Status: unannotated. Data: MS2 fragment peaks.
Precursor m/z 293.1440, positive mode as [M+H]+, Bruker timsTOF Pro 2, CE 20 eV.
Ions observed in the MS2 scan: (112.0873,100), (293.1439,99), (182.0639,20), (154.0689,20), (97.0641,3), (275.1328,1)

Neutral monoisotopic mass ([M+H]+): 293.1440 - 1.0073 = 292.1367 Da
Searched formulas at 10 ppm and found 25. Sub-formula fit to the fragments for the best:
C11H21FN4O2S -0.7 ppm, 100%
C14H26ClO2P +2.8 ppm, 100%
C14H20N4OS +3.2 ppm, 100%
C10H20N4O6 -5.3 ppm, 100%
C11H18F2N4O3 +6.9 ppm, 100%
NOTE: C14H20N4OS and C10H20N4O6 tie on coverage -> reporting C14H20N4OS (+3.2 ppm, RDBE 7)
Working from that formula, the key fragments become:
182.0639 C9H12NOS+, loss of C5H9N3
154.0689 C8H12NS+, loss of C6H9N3O
112.0873 C5H10N3+, loss of C9H11NOS
It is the C14H20N4OS compound drawn as CN(C(=O)Cc1csc(C(C)(C)C)n1)c1ccn(C)n1.
